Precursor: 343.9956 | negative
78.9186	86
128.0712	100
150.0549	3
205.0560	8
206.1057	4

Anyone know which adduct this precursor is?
[M-H]-
Mass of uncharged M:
345.0034
Give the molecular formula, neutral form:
C13H16BrNO3S
Interpreted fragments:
205.0560 C11H11NOS-, 128.0712 C6H10NO2-, 78.9186 Br-
Output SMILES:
CC(C(=O)N1CCC(C)(C(=O)O)C1)c1ccc(Br)s1
Which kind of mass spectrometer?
Bruker timsTOF Pro 2
CE:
40 eV
CCS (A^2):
176.1
